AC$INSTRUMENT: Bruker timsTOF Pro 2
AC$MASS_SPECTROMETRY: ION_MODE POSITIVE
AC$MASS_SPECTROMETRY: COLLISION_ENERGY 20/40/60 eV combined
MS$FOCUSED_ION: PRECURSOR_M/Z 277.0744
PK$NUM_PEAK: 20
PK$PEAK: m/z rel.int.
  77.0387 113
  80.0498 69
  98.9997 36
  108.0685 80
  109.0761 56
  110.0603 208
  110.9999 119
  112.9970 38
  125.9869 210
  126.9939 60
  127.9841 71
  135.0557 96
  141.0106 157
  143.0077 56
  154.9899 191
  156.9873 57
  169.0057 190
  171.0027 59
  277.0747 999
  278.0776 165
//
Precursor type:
[M+H]+
What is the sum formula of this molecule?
C14H13ClN2O2
Structure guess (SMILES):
COc1cc(Cl)cc(C(=O)Nc2cncc(C)c2)c1
